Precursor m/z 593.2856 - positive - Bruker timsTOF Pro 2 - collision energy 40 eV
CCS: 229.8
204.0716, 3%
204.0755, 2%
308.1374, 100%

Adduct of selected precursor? [2M+Na]+
State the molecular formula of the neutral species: C16H19N3O2
Peak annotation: 308.1374 C16H19N3NaO2+
Deduced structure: COCc1nn(C)cc1C(=O)N1CCC1c1ccccc1
